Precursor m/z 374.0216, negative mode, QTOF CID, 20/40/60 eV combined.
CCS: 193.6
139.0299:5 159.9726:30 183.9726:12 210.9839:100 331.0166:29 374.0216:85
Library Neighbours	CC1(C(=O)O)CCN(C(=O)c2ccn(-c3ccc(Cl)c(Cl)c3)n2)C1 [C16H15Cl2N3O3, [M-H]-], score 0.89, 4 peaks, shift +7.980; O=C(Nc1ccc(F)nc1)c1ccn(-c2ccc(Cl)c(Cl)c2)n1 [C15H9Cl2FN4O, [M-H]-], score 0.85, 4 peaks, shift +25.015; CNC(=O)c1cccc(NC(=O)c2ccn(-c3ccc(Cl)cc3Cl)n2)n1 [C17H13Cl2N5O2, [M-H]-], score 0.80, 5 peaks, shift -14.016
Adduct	[M-H]-
Neutral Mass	375.0290
Formula	C16H11Cl2N5O2
Groups	amide; benzene ring; pyridine; pyrazole; aryl chloride
Smiles	NC(=O)c1cccc(NC(=O)c2ccn(-c3ccc(Cl)c(Cl)c3)n2)n1
